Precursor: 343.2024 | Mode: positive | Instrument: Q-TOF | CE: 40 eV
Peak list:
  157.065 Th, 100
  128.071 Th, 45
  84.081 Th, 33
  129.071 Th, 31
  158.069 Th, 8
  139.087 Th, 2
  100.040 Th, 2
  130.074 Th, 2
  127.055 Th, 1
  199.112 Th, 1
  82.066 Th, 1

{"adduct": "[M+H]+", "neutral_mass": "342.1943", "precursor_ion": "C20H27N2O3+", "fragments": "157.065 C11H9O+; 129.071 C10H9+; 128.071 C6H10NO2+; 84.081 C5H10N+", "formula": "C20H26N2O3", "rdbe": "9", "groups": "alcohol; urea; benzene ring; pyrrolidine", "smiles": "CC(C)Oc1ccc2ccccc2c1CNC(=O)N1CCC(C)(O)C1", "name": "3-hydroxy-3-methyl-N-{[2-(propan-2-yloxy)naphthalen-1-yl]methyl}pyrrolidine-1-carboxamide"}
